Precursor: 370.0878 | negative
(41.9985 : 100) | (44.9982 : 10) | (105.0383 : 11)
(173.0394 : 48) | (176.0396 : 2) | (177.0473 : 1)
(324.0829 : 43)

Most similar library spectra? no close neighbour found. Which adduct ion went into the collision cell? [M+HCOO]-. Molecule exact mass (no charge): 325.0896. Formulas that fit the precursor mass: C14H16FN3O3S (-0.1 ppm), C15H20NO3PS (-1.7 ppm), C16H20ClNO2S (-2.2 ppm), C14H14ClF2N5 (-3.0 ppm), C9H16F5N3O2S (+3.9 ppm); 33 CHNOPSFCl formulas within 5 ppm. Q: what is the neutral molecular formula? C14H16FN3O3S. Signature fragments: 41.9985 = cyanate. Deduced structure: CCOCCSc1nnc(CNC(=O)c2ccc(F)cc2)o1. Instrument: Orbitrap ID-X. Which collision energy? NCE 20.
